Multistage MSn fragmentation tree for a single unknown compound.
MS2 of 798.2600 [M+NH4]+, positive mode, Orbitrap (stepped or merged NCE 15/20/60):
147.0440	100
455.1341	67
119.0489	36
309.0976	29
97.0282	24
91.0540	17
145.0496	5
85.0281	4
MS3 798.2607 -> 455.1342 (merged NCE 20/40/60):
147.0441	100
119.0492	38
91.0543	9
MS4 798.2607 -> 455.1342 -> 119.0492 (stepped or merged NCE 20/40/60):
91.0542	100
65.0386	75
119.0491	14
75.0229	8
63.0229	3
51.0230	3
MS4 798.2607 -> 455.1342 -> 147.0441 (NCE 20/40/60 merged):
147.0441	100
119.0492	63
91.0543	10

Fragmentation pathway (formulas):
C39H44NO17+ -(C15H21NO8)-> C24H23O9+ -(C16H16O8)-> C8H7O+
C39H44NO17+ -(C15H21NO8)-> C24H23O9+ -(C15H16O7)-> C9H7O2+
1. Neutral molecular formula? C39H40O17
2. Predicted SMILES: O=C(C=Cc1ccc(O)cc1)OCC1OC(OC2(CO)OC(CO)C(OC(=O)C=Cc3ccc(O)cc3)C2O)C(OC(=O)C=Cc2ccc(O)cc2)C(O)C1O
3. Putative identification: Myricadenin A
